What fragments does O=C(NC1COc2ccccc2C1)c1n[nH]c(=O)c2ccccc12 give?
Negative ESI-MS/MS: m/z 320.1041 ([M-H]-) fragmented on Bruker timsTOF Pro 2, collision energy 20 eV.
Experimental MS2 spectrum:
320.1041 100
214.0621 58
145.0402 22
213.0543 21
302.0943 20
188.0464 12
212.0465 8
187.0509 3
174.0426 3
